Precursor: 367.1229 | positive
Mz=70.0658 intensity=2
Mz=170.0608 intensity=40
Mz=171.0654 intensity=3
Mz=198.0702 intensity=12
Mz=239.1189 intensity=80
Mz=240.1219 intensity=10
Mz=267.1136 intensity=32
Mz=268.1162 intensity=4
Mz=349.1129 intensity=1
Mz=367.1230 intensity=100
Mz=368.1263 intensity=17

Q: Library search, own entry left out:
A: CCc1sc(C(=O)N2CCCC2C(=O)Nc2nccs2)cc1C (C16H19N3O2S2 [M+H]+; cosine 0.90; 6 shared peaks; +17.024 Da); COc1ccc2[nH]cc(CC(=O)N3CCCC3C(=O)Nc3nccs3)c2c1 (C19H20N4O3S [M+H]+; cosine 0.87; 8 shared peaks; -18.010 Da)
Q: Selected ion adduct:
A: [M+H]+
Q: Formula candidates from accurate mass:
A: C12H24F2O8S (-1.0 ppm), C19H18N4O2S (+1.6 ppm), C16H17ClF2N6 (-4.1 ppm); 125 CHNOPSFCl formulas within 10 ppm
Q: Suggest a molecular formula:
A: C19H18N4O2S
Q: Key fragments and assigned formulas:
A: 267.1136 C16H15N2O2+, 239.1189 C15H15N2O+, 170.0608 C11H8NO+
Q: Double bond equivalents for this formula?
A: 13
Q: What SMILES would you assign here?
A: O=C(Nc1nccs1)C1CCCN1C(=O)Cc1cnc2ccccc2c1
Q: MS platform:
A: Bruker timsTOF Pro 2
Q: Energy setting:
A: 20 eV
Q: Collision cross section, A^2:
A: 180.0
